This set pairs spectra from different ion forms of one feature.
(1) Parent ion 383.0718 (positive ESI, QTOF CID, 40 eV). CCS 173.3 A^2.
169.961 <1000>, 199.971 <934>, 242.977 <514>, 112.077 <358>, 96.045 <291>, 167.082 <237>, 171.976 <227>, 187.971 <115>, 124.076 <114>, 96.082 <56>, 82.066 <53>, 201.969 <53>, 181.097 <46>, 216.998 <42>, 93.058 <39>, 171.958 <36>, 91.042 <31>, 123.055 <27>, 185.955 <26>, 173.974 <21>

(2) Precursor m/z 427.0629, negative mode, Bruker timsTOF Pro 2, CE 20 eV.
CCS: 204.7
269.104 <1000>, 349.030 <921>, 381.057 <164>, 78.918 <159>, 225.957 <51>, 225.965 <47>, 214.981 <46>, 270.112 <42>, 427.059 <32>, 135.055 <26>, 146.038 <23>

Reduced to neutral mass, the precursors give 382.0645 from 383.0718 as [M+H]+, 382.0647 from 427.0629 as [M+HCOO]-.
Formula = C15H19BrN4O3
Fragments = from the [M+H]+ precursor, 242.977 C8H8BrN2O2+, 199.971 C7H7BrNO+, 169.961 C6H5BrN+, 112.077 C6H10NO+, 96.045 C5H6NO+
Smiles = CCc1noc(C)c1CNC(=O)NCc1cc(Br)cnc1OC
